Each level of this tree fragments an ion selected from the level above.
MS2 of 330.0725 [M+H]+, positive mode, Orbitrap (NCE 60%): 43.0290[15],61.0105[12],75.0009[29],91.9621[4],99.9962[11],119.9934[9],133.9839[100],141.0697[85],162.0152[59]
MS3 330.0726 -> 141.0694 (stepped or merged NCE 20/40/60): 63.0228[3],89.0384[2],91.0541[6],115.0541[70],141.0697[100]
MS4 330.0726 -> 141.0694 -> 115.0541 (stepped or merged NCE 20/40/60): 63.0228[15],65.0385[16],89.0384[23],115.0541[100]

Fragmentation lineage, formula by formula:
C16H16N3OS2+ -(C5H7N3OS2)-> C11H9+ -(C2H2)-> C9H7+
FORMULA: C16H15N3OS2
SMILES: CCSc1nnc(NC(=O)Cc2cccc3ccccc23)s1
